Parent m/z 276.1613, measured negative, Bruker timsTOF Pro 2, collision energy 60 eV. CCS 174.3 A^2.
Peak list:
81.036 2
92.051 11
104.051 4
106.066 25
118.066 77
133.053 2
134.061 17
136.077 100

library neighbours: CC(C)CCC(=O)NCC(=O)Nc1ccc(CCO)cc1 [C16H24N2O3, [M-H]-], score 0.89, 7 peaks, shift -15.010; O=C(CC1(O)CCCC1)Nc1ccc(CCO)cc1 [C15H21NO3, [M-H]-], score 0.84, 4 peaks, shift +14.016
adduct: [M-H]-
candidate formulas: C13H24FNO4 (-1.3 ppm), C16H23NO3 (+2.8 ppm), C14H25F2NS (+3.6 ppm), C14H20FN5 (-6.1 ppm); 9 CHNOPSFCl formulas within 10 ppm
formula: C16H23NO3
fragments: 136.077 C8H10NO-; 134.061 C8H8NO-; 118.066 C8H8N-; 106.066 C7H8N-; 104.051 C7H6N-; 92.051 C6H6N-
smiles: O=C(CC1(O)CCCCC1)Nc1ccc(CCO)cc1
